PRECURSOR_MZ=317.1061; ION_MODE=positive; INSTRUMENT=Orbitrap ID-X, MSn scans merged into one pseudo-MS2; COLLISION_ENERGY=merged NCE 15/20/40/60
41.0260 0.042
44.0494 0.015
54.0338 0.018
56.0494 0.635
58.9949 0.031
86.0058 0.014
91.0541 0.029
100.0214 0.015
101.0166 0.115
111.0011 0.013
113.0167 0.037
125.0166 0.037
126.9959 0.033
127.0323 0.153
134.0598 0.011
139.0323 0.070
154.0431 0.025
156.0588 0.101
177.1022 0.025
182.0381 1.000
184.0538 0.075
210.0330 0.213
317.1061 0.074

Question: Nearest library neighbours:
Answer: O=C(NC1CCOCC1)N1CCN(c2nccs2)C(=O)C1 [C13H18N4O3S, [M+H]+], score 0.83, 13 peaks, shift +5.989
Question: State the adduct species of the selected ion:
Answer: [M+H]+
Question: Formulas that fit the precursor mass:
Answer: C11H21FO7S (-1.2 ppm), C15H16N4O2S (-1.8 ppm), C15H13F5N2 (-3.4 ppm), C10H19F2N2O5P (-3.6 ppm), C11H19ClF2N2O4 (-4.2 ppm); 26 CHNOPSFCl formulas within 5 ppm
Question: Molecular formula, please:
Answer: C15H16N4O2S
Question: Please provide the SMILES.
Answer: Cc1ccccc1NC(=O)N1CCN(c2nccs2)C(=O)C1
